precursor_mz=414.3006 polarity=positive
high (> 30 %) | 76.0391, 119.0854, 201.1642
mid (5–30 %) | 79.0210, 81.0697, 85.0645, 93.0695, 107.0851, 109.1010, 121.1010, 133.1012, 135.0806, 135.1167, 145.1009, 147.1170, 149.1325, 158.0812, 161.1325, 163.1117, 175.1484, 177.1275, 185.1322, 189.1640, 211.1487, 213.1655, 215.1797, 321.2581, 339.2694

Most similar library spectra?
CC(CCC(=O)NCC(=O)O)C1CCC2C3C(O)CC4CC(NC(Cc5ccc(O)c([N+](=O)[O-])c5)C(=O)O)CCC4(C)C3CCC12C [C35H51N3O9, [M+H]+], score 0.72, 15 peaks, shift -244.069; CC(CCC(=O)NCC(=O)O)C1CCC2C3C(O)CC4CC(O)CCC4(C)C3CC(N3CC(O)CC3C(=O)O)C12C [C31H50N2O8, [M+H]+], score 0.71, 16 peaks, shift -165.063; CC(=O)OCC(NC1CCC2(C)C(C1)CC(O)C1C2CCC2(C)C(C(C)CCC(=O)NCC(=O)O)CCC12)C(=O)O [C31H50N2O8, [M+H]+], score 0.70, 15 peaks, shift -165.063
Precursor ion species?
[M+H-2H2O]+
Formula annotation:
C26H43NO5
Determine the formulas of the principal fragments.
339.2694 C24H35O+, 215.1797 C16H23+, 201.1642 C15H21+, 175.1484 C13H19+, 161.1325 C12H17+, 158.0812 C7H12NO3+, 119.0854 C9H11+, 76.0391 C2H6NO2+
How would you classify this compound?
Lipids and lipid-like molecules > Steroids and steroid derivatives > Bile acids, alcohols and derivatives
Predicted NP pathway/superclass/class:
Terpenoids > Steroids
Putative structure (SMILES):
CC(CCC(=O)NCC(=O)O)C1CCC2C3C(O)CC4CC(O)CCC4(C)C3CCC12C
Taxonomic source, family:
Hominidae
Instrument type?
Orbitrap ID-X
Which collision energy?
NCE 30
